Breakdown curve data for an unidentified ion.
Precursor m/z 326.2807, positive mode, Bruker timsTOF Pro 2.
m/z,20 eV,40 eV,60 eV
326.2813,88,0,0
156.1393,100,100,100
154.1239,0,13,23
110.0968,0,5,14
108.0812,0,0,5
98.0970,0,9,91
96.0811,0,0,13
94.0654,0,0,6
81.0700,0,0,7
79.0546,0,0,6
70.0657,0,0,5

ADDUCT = [M+H]+
FORMULA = C18H35N3O2
SMILES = CCC1CCCCN1C(=O)CNCC1CCN(CC(C)O)CC1
NAME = 1-(2-ethylpiperidin-1-yl)-2-({[1-(2-hydroxypropyl)piperidin-4-yl]methyl}amino)ethan-1-one
